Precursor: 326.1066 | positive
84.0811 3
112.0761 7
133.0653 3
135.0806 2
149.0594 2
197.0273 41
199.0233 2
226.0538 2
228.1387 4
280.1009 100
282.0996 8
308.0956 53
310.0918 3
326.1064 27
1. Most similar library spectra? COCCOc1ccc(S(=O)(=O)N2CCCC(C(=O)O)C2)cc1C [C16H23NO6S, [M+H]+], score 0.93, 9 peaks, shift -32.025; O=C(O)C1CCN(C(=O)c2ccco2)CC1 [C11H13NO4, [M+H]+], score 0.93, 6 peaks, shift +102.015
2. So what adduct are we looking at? [M+H]+
3. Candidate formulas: C7H19Cl2F2N7O (-0.9 ppm), C15H19NO5S (+2.9 ppm), C12H18ClF2N3O3 (-3.5 ppm), C10H17ClF5N3O (+4.0 ppm); 55 CHNOPSFCl formulas within 10 ppm
4. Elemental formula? C15H19NO5S
5. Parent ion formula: C15H20NO5S+
6. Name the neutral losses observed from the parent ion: H2O (water) to 308.0956, CH2O2 (formic acid (or H2O + CO)) to 280.1009
7. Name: (3R)-1-(3,4-dihydro-2H-1-benzopyran-6-sulfonyl)piperidine-3-carboxylic acid
8. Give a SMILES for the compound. O=C(O)C1CCCN(S(=O)(=O)c2ccc3c(c2)CCCO3)C1
9. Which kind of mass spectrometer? Bruker timsTOF Pro 2
10. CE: 20 eV
11. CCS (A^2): 169.9
